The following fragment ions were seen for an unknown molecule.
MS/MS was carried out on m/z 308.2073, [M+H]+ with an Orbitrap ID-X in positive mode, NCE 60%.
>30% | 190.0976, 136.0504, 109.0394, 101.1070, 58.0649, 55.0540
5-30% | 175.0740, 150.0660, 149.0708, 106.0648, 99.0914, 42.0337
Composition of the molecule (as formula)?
C15H25N5O2
Functional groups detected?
amide, methoxy, tertiary amine, piperazine, pyrimidine
Proposed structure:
COc1nccc(C(=O)NCC(C)(C)N2CCN(C)CC2)n1
